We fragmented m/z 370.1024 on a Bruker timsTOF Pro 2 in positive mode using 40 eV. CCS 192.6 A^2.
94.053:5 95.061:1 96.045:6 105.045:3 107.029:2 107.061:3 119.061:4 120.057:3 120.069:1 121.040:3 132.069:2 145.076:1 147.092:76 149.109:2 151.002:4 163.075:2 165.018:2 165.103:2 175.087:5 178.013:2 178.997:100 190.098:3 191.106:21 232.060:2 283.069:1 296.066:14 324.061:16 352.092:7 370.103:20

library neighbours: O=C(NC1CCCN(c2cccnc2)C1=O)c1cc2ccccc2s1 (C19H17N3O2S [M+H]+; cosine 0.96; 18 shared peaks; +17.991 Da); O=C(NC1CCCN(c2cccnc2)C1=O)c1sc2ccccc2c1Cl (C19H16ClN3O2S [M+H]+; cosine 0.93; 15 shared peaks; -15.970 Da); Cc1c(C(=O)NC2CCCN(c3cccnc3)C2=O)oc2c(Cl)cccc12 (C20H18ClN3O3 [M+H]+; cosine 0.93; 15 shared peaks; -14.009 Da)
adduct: [M+H]+
formula: C19H16FN3O2S
neutral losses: H2O (water) to 352.092
smiles: O=C(NC1CCCN(c2cccnc2)C1=O)c1cc2cc(F)ccc2s1
